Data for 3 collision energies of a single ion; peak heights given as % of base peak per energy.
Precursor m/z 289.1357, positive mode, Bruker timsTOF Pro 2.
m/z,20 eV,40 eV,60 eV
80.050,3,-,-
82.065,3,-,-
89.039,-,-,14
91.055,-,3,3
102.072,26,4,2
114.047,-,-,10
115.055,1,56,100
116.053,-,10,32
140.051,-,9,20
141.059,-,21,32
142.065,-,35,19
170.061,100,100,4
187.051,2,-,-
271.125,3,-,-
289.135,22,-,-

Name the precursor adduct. [M+H]+
Which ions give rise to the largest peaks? 142.065 C10H8N+, 115.055 C9H7+, 114.047 C9H6+, 102.072 C5H9FN+, 89.039 C7H5+
State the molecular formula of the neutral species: C16H17FN2O2
Structure, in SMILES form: N#CC1(c2ccc(C(=O)N3CC(F)CC3CO)cc2)CC1
